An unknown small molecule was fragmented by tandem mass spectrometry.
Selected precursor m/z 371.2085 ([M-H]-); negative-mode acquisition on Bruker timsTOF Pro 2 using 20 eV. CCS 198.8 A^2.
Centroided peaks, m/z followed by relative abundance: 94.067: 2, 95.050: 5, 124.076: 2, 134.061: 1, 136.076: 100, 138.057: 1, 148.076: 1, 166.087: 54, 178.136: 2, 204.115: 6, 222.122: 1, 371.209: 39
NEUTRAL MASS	372.2161
PRECURSOR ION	C20H27N4O3-
FRAGMENTS	204.115 C11H14N3O-, 166.087 C9H12NO2-, 136.076 C8H10NO-, 95.050 C6H7O-
FORMULA	C20H28N4O3
RDBE	9
GROUPS	urea; morpholine; furan; pyrazole
NAME	N-(3-cyclohexyl-1-methyl-1H-pyrazol-4-yl)-3-(5-methylfuran-2-yl)morpholine-4-carboxamide
SMILES	Cc1ccc(C2COCCN2C(=O)Nc2cn(C)nc2C2CCCCC2)o1
